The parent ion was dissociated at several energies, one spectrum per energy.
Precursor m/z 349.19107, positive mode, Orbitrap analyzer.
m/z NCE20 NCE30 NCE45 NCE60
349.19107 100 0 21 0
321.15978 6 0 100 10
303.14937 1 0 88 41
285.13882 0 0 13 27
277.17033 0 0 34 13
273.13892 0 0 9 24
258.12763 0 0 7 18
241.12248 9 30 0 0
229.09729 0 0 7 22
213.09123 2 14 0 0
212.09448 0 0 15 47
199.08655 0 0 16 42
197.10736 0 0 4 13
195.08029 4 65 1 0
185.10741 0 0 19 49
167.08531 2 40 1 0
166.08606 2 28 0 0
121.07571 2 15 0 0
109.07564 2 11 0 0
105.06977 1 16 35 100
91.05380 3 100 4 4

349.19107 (C22H25N2O2+) dominates at low energy and 105.06977 (C8H9+) at high energy.
Identify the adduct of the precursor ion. [M+H]+. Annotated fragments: 321.15978 C20H21N2O2+; 303.14937 C20H19N2O+; 285.13882 C20H17N2+; 277.17033 C19H21N2+; 273.13892 C19H17N2+; 258.12763 C19H16N+; 229.09729 C13H13N2O2+; 213.09123 C14H13O2+. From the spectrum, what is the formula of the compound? C22H24N2O2. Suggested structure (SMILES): CCOC(=O)c1cnc2c(C)cc(C)cc2c1NCCc1ccccc1.
